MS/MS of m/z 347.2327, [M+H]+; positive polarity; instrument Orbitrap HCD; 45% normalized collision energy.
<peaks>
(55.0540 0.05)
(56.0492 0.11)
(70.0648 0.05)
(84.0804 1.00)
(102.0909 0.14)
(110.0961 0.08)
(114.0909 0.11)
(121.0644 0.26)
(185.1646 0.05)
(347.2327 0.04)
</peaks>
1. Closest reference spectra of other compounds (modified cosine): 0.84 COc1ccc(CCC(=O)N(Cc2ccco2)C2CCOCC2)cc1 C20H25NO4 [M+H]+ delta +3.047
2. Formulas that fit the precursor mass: C20H30N2O3 (-0.6 ppm), C13H30N8OS (-2.6 ppm), C13H27FN8O2 (+3.8 ppm), C20H33ClF2 (+4.4 ppm); 10 CHNOPSFCl formulas within 5 ppm
3. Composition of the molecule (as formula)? C20H30N2O3
4. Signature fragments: 121.0644 = methoxybenzyl, 84.0804 = tetrahydropyridinium (piperidine type), 70.0648 = pyrrolinium (proline/pyrrolidine immonium)
5. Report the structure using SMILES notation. c1(OC)ccc(CCC(=O)N2CCC(N3CCC(OC)C3)CC2)cc1
